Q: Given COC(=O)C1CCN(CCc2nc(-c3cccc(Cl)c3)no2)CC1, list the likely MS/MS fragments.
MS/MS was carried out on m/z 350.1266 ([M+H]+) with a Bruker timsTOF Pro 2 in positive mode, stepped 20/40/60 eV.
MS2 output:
  81.034 / 4%
  96.081 / 3%
  113.061 / 21%
  156.103 / 100%
  350.127 / 4%
CCS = 181.2
